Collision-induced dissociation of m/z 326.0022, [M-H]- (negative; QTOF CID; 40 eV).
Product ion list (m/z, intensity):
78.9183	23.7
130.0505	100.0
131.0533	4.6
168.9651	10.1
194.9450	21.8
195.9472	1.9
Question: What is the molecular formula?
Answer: C13H14BrNO4
Question: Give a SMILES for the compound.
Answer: O=C(O)C1COCCN1C(=O)Cc1ccccc1Br
